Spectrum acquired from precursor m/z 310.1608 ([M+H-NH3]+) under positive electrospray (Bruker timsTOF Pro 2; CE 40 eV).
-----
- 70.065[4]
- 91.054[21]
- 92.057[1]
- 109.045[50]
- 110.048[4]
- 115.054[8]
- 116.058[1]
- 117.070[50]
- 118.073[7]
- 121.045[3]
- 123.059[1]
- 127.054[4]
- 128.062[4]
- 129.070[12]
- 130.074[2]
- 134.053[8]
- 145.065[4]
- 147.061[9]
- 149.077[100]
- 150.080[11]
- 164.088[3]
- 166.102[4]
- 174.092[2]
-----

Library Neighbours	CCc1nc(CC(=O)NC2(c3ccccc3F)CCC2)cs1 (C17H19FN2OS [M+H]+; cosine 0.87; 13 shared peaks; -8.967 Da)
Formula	C20H23FN2O
Fragments	149.077 C10H10F+; 117.070 C9H9+; 109.045 C7H6F+
Groups	amide, primary amine, benzene ring, pyrrolidine, aryl fluoride
Smiles	NC(CCC(=O)N1CCCC1c1ccc(F)cc1)c1ccccc1
